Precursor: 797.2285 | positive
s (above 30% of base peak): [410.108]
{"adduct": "[2M+Na]+", "formula": "C20H16F3N3O2", "rdbe": "13", "instrument": "Bruker timsTOF Pro 2", "collision_energy": "40 eV", "ccs": "265.1"}
